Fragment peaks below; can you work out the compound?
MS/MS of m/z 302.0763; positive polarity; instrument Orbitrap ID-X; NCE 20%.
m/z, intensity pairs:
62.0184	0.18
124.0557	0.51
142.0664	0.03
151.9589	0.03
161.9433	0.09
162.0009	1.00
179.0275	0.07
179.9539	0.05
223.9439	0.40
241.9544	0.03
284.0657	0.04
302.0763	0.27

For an [M+H]+ ion, the uncharged species has mass 302.0763 - 1.0073 = 301.0690 Da.
formula_candidates=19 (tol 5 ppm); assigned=C15H12FN3OS; error=+1.7 ppm; rdbe=11
Interpretation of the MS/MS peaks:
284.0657 C15H11FN3S+, loss of water (H2O)
179.0275 C8H7N2OS+, loss of C7H6FN
162.0009 C8H4NOS+, loss of C7H9FN2
124.0557 C7H7FN+, loss of C8H6N2OS
Q: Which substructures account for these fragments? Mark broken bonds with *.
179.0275 *NC(=O)c1ccc2ncsc2c1
162.0009 *C(=O)c1ccc2ncsc2c1
124.0557 *C(C)c1ncccc1F
Compound: CC(NC(=O)c1ccc2ncsc2c1)c1ncccc1F; Formula: C15H12FN3OS
